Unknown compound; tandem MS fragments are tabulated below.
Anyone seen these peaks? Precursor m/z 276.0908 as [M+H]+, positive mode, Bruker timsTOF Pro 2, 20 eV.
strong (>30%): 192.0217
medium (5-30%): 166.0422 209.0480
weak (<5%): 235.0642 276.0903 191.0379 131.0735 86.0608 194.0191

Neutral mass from [M+H]+: 276.0908 - 1.0073 = 275.0835 Da.
Taking C14H14ClN3O from the 30 candidates at 10 ppm (+3.6 ppm error, RDBE 9).
Here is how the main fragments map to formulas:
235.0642 C12H12ClN2O+, loss of C2H3N
209.0480 C10H10ClN2O+, loss of C4H5N
192.0217 C10H7ClNO+, loss of C4H8N2
166.0422 C9H9ClN+, loss of C5H6N2O
Cleavage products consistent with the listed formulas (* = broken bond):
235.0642 *C(C)NC(=O)c1c(Cl)c2ccccc2n1C
209.0480 *NC(=O)c1c(Cl)c2ccccc2n1C
192.0217 *C(=O)c1c(Cl)c2ccccc2n1C
166.0422 *c1c(Cl)c2ccccc2n1C
Formula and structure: C14H14ClN3O; CC(CC#N)NC(=O)c1c(Cl)c2ccccc2n1C
